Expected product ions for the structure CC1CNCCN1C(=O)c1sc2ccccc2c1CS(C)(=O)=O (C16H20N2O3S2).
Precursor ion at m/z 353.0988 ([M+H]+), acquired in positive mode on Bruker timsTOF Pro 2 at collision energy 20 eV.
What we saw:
S [> 30 %]: 353.0991 [C16H21N2O3S2+],273.1061 [C15H17N2OS+]. M [5–30 %]: 175.0223 [C10H7OS+],252.9993 [C11H9O3S2+],191.0172. W [≤ 5 %]: 97.0766 [C5H9N2+].
CCS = 177.6
